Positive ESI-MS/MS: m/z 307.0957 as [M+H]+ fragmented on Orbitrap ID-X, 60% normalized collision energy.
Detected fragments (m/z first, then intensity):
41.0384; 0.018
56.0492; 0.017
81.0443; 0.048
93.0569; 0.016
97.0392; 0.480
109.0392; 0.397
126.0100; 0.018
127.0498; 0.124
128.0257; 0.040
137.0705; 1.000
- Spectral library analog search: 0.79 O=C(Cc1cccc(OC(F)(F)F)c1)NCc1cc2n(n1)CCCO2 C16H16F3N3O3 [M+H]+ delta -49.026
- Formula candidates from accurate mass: C14H15ClN4O2 (+0.2 ppm), C9H12F2N6O4 (-1.3 ppm), C10H13F3N6S (+3.2 ppm); 30 CHNOPSFCl formulas within 5 ppm
- Anyone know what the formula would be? C14H15ClN4O2
- Which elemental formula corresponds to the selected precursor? C14H16ClN4O2+
- Which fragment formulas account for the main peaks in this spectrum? 137.0705 C7H9N2O+, 128.0257 C6H7ClN+, 109.0392 C5H5N2O+, 97.0392 C4H5N2O+, 81.0443 C4H5N2+
- In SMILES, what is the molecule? O=C(NCCCn1ncccc1=O)Nc1ccc(Cl)cc1
